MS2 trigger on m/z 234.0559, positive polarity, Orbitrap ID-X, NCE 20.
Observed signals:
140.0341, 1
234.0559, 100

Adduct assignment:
[M+H]+
Formulas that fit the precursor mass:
C12H8FNO3 (-0.8 ppm), C8H7N7S (+1.1 ppm), C6H9FN5O2P (+3.6 ppm), C7H11F4NOS (-4.8 ppm); 10 CHNOPSFCl formulas within 5 ppm
What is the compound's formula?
C12H8FNO3
Write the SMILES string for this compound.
O=C(O)c1ccnc(Oc2ccccc2F)c1
